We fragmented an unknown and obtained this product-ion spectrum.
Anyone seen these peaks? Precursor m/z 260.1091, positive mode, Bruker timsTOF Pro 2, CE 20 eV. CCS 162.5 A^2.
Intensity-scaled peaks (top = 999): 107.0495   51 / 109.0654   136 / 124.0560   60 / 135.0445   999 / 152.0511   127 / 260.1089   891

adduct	[M+H]+
precursor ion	C15H15FNO2+
fragments	152.0511 C8H7FNO+, 135.0445 C8H7O2+, 124.0560 C7H7FN+, 107.0495 C7H7O+
formula	C15H14FNO2
rdbe	9
smiles	Cc1cc(O)cc(C(=O)Nc2ccc(C)c(F)c2)c1
